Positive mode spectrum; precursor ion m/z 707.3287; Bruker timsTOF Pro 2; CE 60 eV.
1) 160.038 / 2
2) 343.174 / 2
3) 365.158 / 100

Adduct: [2M+Na]+
Formula: C18H22N4O3
Groups: amide, urea, benzene ring, piperidine
Smiles: Cc1nc2c(C(=O)N3CCC(N4CCCNC4=O)CC3)cccc2o1
